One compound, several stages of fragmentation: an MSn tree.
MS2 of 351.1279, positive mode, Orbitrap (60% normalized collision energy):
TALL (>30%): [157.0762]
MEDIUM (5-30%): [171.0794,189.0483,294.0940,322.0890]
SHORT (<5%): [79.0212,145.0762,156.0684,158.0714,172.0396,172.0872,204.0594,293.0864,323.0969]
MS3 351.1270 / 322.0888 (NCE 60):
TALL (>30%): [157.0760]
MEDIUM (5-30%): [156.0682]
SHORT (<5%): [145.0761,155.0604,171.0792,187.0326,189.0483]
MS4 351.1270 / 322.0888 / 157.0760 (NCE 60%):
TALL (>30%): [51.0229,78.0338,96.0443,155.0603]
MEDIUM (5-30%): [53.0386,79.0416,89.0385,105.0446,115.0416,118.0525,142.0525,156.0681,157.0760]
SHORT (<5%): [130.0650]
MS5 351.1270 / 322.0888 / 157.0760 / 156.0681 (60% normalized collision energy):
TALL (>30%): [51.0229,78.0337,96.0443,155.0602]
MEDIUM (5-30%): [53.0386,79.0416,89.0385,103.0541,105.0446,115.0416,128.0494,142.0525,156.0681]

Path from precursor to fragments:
C19H19N4OS+, minus C2H5 gives C17H14N4OS+
1. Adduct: [M+H]+
2. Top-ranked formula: C19H18N4OS
3. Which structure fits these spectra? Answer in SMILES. CCOc1ccc(Nc2nc(-c3c(C)nc4ccccn34)cs2)cc1
